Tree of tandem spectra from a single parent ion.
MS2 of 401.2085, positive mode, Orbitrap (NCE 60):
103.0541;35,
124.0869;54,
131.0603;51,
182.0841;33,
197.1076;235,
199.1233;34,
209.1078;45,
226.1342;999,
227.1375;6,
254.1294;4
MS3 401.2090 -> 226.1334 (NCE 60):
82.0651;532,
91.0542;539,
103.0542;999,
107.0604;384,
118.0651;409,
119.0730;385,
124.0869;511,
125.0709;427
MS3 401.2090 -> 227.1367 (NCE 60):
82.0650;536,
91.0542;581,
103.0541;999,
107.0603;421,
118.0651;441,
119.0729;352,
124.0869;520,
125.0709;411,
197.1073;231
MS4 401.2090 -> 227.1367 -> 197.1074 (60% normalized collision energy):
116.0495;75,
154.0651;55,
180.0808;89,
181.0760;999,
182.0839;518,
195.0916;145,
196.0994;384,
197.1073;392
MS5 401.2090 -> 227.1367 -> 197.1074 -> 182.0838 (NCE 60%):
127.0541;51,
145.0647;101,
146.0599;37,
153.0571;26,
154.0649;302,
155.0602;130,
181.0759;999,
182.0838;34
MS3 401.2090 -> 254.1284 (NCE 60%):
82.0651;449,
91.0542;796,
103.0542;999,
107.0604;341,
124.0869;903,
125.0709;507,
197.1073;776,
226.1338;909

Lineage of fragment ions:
C23H25N6O+ -(C9H9N3O)-> C14H16N3+
C23H25N6O+ -(C8H9N3)-> C15H16N3O+
{"adduct": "[M+H]+", "formula": "C23H24N6O", "smiles": "Cc1cc(C)nc(NC(Cc2ccccc2)C(=O)NCc2nc3ccccc3[nH]2)n1"}
